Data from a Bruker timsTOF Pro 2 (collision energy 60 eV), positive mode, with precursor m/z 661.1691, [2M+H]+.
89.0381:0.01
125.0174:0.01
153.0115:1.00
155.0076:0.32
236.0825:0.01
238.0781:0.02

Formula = C14H19ClN2O3S
Rdbe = 6
Smiles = Cc1ccc(C(=O)N(CCNS(C)(=O)=O)C2CC2)c(Cl)c1
Name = 2-chloro-N-cyclopropyl-N-(2-methanesulfonamidoethyl)-4-methylbenzamide
